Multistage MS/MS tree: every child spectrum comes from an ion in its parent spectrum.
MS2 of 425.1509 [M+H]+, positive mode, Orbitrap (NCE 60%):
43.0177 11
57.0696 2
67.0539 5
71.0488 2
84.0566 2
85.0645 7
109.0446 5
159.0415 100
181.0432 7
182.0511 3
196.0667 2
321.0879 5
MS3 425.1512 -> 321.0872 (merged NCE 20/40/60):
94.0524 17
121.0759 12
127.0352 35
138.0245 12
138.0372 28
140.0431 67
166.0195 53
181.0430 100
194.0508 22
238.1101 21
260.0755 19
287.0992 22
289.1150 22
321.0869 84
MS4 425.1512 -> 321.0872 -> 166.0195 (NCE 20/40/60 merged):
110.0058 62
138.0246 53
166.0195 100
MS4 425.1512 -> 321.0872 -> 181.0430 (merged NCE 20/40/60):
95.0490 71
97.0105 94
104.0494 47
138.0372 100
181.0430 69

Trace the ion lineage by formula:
C21H24F3N2O2S+ -(C5H9FO)-> C16H15F2N2OS+ -(C8H6F2)-> C8H9N2OS+
{"formula": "C21H23F3N2O2S", "smiles": "O=c1nc(SCc2ccc(C(F)(F)F)cc2)c2c(n1CC1CCCO1)CCCC2"}
